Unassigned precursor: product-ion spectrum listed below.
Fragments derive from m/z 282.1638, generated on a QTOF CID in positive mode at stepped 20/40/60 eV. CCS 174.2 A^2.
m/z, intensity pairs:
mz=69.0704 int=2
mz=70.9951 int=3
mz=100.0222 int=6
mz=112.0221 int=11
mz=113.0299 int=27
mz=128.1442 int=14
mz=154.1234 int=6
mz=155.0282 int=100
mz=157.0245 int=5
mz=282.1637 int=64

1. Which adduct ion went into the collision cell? [M+H]+
2. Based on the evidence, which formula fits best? C14H23N3OS
3. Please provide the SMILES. CC(C)C1CCN(C(=O)NCc2cnc(C)s2)CC1
